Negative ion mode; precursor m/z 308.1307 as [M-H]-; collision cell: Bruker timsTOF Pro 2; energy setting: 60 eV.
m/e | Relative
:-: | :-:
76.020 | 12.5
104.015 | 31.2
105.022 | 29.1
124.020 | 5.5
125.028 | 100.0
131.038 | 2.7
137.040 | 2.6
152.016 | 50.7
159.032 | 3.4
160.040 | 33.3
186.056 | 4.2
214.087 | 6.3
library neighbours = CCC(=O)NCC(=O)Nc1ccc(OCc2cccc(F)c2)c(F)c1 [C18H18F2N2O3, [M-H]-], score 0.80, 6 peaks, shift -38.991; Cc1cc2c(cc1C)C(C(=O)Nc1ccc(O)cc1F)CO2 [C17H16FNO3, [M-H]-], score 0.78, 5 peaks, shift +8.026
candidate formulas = C16H20FNO4 (+1.1 ppm), C9H20FN7O2S (-1.1 ppm), C11H20F5NO3 (+5.3 ppm), C7H19F4N7S (+6.8 ppm), C12H16FN7O2 (+9.8 ppm); 31 CHNOPSFCl formulas within 10 ppm
formula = C16H20FNO4
fragments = 214.087 C13H12NO2-; 186.056 C11H8NO2-; 160.040 C9H6NO2-; 152.016 C7H3FNO2-; 125.028 C6H4FNO-; 124.020 C6H3FNO-; 105.022 C6H3NO-; 104.015 C6H2NO-
smiles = CCOc1ccc(NC(=O)C2CCCC(C(=O)O)C2)c(F)c1
